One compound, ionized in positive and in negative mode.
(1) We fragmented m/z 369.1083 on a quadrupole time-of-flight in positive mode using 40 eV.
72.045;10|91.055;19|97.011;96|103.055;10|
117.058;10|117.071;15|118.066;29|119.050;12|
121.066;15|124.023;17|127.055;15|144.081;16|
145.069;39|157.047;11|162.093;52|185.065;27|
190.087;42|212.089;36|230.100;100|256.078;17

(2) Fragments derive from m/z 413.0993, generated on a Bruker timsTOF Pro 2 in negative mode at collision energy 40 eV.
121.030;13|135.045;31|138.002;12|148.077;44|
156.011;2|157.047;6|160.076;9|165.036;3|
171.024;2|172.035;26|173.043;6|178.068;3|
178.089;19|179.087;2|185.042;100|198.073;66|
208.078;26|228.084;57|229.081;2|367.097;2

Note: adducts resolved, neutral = 368.1010 from 369.1083 as [M+H]+, 368.1011 from 413.0993 as [M+HCOO]-.
- Which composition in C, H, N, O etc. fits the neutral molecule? C17H18F2N2O3S
- Note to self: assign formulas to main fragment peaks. from the [M+HCOO]- precursor, 228.084 C11H12F2NO2-, 208.078 C11H11FNO2-, 185.042 C9H7F2O2-, 148.077 C9H10NO-, 135.045 C8H7O2-
- Inferred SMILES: O=C(NCc1ccsc1)N1CCOC(c2cccc(OC(F)F)c2)C1
- Annotated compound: 2-[3-(difluoromethoxy)phenyl]-N-[(thiophen-3-yl)methyl]morpholine-4-carboxamide
